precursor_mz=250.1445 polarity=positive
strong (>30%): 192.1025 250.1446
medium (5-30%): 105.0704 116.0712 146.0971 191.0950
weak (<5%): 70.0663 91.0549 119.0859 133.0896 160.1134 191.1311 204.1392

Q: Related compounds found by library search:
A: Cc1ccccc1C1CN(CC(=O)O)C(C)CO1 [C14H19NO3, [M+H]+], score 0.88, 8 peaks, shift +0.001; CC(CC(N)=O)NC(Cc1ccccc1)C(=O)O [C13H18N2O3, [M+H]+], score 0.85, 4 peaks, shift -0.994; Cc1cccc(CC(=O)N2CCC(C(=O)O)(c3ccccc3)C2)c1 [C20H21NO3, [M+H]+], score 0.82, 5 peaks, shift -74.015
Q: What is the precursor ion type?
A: [M+H]+
Q: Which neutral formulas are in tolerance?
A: C14H19NO3 (+2.9 ppm), C12H21F2NS (+3.8 ppm), C9H20ClN5O (+6.4 ppm); 8 CHNOPSFCl formulas within 10 ppm
Q: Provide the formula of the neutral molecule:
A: C14H19NO3
Q: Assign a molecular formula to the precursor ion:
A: C14H20NO3+
Q: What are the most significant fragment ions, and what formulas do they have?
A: 192.1025 C11H14NO2+; 146.0971 C10H12N+; 116.0712 C5H10NO2+
Q: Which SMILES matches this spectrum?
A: CC1COC(c2ccccc2)C(C)N1CC(=O)O
Q: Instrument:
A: Bruker timsTOF Pro 2
Q: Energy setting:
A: 20 eV
Q: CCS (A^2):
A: 156.1
